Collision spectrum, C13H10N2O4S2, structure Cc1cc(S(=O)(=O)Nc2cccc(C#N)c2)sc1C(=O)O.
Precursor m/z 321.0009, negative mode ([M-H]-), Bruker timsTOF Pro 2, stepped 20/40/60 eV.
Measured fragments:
70.995/17, 80.980/3 (C4HS-), 116.037/4, 117.046/61 (C7H5N2-), 141.046/5, 155.061/9, 198.025/9, 213.049/72, 277.012/100 (C12H9N2O2S2-), 321.001/44 (C13H9N2O4S2-)
Ion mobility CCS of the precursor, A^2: 166.7
